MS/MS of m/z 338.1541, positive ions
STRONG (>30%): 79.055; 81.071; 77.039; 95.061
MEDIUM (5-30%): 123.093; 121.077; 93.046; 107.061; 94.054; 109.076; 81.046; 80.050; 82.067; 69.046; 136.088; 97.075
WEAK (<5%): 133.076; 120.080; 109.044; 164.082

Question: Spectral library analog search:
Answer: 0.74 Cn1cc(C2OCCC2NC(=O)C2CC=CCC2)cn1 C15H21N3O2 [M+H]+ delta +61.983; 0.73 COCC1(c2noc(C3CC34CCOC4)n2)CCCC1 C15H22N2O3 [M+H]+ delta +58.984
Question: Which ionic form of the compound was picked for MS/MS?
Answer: [M+H]+
Question: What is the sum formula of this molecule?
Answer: C16H23N3O3S
Question: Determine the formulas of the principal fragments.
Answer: 123.093 C7H11N2+, 121.077 C7H9N2+, 107.061 C6H7N2+, 95.061 C5H7N2+, 93.046 C5H5N2+, 81.071 C6H9+, 79.055 C6H7+, 77.039 C6H5+
Question: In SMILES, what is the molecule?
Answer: CCn1cc(C2CS(=O)(=O)CCN2C(=O)C2CC2C2CC2)cn1
Question: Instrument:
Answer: Bruker timsTOF Pro 2
Question: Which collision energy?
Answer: 60 eV
Question: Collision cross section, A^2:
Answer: 187.7
